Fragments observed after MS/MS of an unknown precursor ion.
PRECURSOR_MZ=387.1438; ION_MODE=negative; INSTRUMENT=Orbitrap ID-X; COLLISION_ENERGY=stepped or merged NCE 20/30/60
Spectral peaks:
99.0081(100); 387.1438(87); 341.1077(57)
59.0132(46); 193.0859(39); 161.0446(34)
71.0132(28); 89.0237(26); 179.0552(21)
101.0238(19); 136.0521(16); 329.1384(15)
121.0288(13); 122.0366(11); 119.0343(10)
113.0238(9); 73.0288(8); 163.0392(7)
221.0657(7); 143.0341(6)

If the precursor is [M-H]-, then M = 387.1438 + 1.0073 = 388.1511 Da.
Accurate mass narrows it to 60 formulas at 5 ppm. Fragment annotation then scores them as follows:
C15H25N4O6P -0.2 ppm, 86%
C14H21FN6O6 +1.1 ppm, 86%
C12H23F3N6O3S +1.6 ppm, 84%
C19H26F2O4S -2.3 ppm, 84%
C21H24O7 -2.9 ppm, 88%
The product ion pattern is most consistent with C21H24O7 (mass error -2.9 ppm, RDBE 10).
Consistent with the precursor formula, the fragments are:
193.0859 C11H13O3-, loss of C10H10O4
99.0081 C4H3O3-, loss of C17H20O4
89.0237 C3H5O3-, loss of C18H18O4
71.0132 C3H3O2-, loss of C18H20O5
59.0132 C2H3O2-, loss of C19H20O5; acetate or sugar cross-ring ion
Classification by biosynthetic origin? Shikimates and Phenylpropanoids / Lignans
In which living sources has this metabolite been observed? Ipomoea cairica, Trachelospermum axillare, Trachelospermum asiaticum and others
Pretty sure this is Trachelogenin, C21H24O7, SMILES COc1cc(CC2(O)C(=O)OCC2Cc2ccc(OC)c(OC)c2)ccc1O.
